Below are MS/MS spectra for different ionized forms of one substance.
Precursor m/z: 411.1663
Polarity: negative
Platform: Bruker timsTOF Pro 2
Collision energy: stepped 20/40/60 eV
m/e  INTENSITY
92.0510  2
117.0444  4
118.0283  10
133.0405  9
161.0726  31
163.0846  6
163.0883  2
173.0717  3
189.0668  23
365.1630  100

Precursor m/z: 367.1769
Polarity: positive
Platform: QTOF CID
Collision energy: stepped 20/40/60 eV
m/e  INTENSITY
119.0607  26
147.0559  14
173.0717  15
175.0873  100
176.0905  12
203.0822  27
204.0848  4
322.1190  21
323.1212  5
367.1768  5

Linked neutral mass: 366.1681 from 411.1663 as [M+HCOO]-, 366.1696 from 367.1769 as [M+H]+
formula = C20H22N4O3
fragments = from the [M+H]+ precursor, 322.1190 C18H16N3O3+, 203.0822 C11H11N2O2+, 175.0873 C10H11N2O+, 173.0717 C10H9N2O+, 119.0607 C7H7N2+
smiles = CCNC(=O)c1cccc(NC(=O)Cn2c(=O)n(CC)c3ccccc32)c1
